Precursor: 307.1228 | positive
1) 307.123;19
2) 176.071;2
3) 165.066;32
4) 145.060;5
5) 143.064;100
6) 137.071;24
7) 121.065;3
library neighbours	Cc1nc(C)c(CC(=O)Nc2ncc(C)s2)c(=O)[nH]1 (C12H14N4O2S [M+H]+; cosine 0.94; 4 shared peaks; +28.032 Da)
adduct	[M+H]+
candidate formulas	C14H18N4O2S (+1.6 ppm), C19H15FN2O (-4.3 ppm), C13H22O6S (+5.9 ppm); 42 CHNOPSFCl formulas within 10 ppm
formula	C14H18N4O2S
fragments	165.066 C8H9N2O2+, 143.064 C6H11N2S+, 137.071 C7H9N2O+
smiles	s1cc(C(C)C)nc1NC(=O)Cc1c(C)nc(C)[nH]c1=O
instrument	Bruker timsTOF Pro 2
collision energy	20 eV
ccs	172.3
